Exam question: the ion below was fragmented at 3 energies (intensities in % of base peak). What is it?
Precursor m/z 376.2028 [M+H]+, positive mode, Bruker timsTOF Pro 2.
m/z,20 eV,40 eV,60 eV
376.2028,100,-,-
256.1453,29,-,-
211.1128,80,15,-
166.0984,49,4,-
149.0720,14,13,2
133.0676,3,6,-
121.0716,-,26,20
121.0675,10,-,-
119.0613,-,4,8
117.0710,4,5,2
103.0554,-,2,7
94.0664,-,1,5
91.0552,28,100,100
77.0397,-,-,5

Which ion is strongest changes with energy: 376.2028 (C23H26N3O2+) at the low end, 91.0552 (C7H7+) at the high end.
Question: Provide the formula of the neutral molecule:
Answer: C23H25N3O2
Question: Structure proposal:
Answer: CC(NC(=O)C1CC1c1cnn(C)c1)c1cccc(OCc2ccccc2)c1
